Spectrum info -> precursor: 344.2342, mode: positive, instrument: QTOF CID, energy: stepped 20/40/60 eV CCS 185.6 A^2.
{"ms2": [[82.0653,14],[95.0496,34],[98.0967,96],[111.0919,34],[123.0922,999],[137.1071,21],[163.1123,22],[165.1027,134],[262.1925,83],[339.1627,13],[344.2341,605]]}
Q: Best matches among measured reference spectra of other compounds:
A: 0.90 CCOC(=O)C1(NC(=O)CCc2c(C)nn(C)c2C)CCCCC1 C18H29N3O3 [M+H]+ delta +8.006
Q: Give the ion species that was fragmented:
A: [M+H]+
Q: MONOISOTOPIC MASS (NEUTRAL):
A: 343.2260
Q: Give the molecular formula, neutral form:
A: C20H29N3O2
Q: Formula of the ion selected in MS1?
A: C20H30N3O2+
Q: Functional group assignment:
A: amide; furan; pyrazole
Q: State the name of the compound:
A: 1-[2-(5-methylfuran-2-yl)azepan-1-yl]-3-(1,3,5-trimethyl-1H-pyrazol-4-yl)propan-1-one
Q: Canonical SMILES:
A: C1CCCCN(C(=O)CCc2c(C)nn(C)c2C)C1c1ccc(C)o1
